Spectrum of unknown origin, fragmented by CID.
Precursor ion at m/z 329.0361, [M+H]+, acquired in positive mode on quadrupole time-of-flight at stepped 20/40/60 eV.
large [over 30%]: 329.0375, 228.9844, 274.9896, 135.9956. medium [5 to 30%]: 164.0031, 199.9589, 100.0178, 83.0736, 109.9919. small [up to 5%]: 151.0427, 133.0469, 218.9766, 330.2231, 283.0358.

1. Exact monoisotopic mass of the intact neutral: 328.0285
2. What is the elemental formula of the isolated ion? C13H14ClN2O4S+
3. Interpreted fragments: 274.9896 C9H8ClN2O4S+, 228.9844 C8H6ClN2O2S+, 199.9589 C7H3ClNO2S+, 164.0031 C4H6NO4S+, 135.9956 C7H3ClN+, 109.9919 CH4NO3S+, 100.0178 C7H2N+, 83.0736 C5H9N+
4. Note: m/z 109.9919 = CH4NO3S+
5. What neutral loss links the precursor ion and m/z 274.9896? C4H6
6. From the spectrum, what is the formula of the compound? C13H13ClN2O4S
7. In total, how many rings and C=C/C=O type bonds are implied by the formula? 8
8. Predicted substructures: carboxylic acid; nitrile; sulfonamide; benzene ring; aryl chloride
9. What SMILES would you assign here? O=C(O)CN(C1CCC1)S(=O)(=O)c1ccc(Cl)cc1C#N
